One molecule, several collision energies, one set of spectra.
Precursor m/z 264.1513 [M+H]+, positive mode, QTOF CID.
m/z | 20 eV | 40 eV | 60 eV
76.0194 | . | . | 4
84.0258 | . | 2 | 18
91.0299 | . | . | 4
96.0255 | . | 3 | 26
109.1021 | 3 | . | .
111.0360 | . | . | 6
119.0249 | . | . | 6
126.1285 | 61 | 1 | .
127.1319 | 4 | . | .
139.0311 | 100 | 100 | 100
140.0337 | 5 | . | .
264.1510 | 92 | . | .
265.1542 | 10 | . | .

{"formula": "C14H18FN3O", "smiles": "O=C(Nc1cncc(F)c1)N1CC2(CCCCC2)C1"}
